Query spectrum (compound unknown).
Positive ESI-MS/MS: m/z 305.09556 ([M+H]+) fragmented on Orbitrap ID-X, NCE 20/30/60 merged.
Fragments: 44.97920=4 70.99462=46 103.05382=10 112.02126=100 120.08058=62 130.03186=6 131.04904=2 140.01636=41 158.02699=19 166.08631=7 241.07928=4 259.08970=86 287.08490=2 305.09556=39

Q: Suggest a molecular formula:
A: C15H16N2O3S
Q: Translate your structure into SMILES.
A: Cc1nc(CC(=O)NC(Cc2ccccc2)C(=O)O)cs1
Q: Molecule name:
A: EiM08-15093
